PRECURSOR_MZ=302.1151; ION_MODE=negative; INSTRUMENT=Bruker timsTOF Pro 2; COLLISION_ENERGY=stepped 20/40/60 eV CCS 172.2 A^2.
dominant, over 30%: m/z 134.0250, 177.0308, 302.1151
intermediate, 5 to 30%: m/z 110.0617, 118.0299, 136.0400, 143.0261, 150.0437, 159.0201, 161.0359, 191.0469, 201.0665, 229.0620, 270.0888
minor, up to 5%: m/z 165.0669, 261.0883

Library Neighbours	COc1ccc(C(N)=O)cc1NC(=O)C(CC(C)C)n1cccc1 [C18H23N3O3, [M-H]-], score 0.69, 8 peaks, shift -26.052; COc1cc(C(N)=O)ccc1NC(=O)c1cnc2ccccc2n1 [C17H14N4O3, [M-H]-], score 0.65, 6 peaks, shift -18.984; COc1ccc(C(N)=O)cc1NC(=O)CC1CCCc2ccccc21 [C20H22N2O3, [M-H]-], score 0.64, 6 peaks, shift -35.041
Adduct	[M-H]-
Formula	C15H17N3O4
Fragments	177.0308 C8H5N2O3-; 150.0437 C7H6N2O2-; 134.0250 C7H4NO2-
Smiles	COc1ccc(C(N)=O)cc1NC(=O)Cc1c(C)noc1C
